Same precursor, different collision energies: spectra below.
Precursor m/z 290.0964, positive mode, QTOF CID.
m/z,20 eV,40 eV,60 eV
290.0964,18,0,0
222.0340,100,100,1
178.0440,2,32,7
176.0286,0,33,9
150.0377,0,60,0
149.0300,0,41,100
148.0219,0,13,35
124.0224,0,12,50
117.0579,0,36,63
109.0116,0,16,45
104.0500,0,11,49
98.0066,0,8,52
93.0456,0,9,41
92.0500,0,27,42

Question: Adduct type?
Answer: [M+H]+
Question: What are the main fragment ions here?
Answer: 222.0340 C9H8N3O2S+; 178.0440 C8H8N3S+; 176.0286 C8H6N3S+; 117.0579 C8H7N+; 104.0500 C7H6N+; 93.0456 C5H5N2+; 92.0500 C6H6N+
Question: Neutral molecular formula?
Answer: C14H15N3O2S
Question: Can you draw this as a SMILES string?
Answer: O=C(O)c1cnc(C=Cc2ccnn2CC2CCC2)s1
